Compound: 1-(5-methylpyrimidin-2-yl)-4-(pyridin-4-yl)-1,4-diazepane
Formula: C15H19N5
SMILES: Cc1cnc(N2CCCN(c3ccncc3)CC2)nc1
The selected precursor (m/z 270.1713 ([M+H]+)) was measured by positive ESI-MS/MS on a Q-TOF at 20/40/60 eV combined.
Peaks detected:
- big peaks: 270.1723
- mid-size peaks: 93.0454, 107.0610, 122.0720, 133.0767, 135.0924, 148.0876, 150.1034, 176.1190
- small peaks: 79.0426, 80.0503, 93.0579, 95.0609, 120.0563
CCS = 161.0
